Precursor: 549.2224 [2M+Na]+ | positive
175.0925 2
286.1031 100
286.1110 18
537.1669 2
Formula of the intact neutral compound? C14H17NO4. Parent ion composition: C28H34N2NaO8+. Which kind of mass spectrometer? Bruker timsTOF Pro 2. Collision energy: 20 eV. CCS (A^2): 217.4.
